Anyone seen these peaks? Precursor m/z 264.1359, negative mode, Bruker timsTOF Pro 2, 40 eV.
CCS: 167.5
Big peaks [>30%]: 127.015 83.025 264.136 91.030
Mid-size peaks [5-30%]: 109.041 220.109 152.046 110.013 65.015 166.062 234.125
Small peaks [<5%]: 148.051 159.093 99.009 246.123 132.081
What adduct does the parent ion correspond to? [M-H]-
Write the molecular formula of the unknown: C13H19N3O3
Annotation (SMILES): O=C(c1cc(=O)[nH][nH]1)N1CCOC2(CCCCC2)C1
